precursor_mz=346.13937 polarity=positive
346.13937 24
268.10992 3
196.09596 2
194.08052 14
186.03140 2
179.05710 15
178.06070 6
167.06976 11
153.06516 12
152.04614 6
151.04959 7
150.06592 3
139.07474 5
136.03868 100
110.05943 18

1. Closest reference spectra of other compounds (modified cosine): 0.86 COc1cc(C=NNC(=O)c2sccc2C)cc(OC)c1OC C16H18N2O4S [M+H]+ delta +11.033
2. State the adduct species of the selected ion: [M+H]+
3. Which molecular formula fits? C17H19N3O5
4. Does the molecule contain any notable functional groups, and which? amide, methoxy, benzene ring, pyridine
5. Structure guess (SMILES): O(C)c1cc(OC)c(OC)cc1C=NNC(=O)c1ccc(=O)n(C)c1
6. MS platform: Orbitrap ID-X
7. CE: NCE 30
